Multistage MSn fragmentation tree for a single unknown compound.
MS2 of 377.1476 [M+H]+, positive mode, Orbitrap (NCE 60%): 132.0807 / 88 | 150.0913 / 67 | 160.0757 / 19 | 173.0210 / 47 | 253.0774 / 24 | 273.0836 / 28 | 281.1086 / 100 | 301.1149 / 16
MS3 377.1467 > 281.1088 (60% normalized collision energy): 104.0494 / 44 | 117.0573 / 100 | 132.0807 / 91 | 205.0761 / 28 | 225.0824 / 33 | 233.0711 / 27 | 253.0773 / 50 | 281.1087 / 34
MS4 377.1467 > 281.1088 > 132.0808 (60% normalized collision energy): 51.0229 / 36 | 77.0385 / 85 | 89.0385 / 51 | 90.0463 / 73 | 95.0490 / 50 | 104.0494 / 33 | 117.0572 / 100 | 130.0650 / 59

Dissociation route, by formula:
C20H20F3N2O2+ -(C3H6F2O)-> C17H14FN2O+ -(C8H4FNO)-> C9H10N+
{"formula": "C20H19F3N2O2", "smiles": "CCC(=O)N1CCCc2ccc(NC(=O)c3ccccc3C(F)(F)F)cc21"}
